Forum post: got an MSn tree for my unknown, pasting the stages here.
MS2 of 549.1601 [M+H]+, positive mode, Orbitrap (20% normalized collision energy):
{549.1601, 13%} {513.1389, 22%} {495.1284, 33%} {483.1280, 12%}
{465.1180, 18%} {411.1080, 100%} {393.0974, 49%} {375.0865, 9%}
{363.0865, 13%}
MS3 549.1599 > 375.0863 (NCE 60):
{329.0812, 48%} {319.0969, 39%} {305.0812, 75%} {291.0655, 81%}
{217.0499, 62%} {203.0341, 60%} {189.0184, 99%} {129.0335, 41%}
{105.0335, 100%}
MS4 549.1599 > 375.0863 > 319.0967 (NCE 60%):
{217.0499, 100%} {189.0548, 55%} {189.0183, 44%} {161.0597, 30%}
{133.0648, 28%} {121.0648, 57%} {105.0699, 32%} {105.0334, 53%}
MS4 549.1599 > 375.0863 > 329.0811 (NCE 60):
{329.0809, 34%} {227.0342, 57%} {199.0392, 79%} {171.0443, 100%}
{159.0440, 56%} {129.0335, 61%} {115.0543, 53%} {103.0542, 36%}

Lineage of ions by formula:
C26H29O13+ -(C4H14O7)-> C22H15O6+ -(C2O2)-> C20H15O4+
C26H29O13+ -(C4H14O7)-> C22H15O6+ -(CH2O2)-> C21H13O4+
formula: C26H28O13
np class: Shikimates and Phenylpropanoids / Flavonoids / Flavones
smiles: c1ccc(-c2cc(=O)c3c(O)c(C4OC(CO)C(O)C(O)C4O)c(O)c(C4OCC(O)C(O)C4O)c3o2)cc1
name: Chrysin 6-C-glucoside 8-C-arabinoside
reported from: Scutellaria baicalensis
